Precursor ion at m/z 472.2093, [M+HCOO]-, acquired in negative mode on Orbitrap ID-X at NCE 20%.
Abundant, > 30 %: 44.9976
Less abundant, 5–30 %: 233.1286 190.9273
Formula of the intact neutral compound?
C23H29N3O5
Precursor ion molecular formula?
C24H30N3O7-
Major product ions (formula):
233.1286 C13H17N2O2-
Give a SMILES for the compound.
CCOc1ccc(N2CC(CNC(=O)NCc3ccc(OC)c(OC)c3)CC2=O)cc1
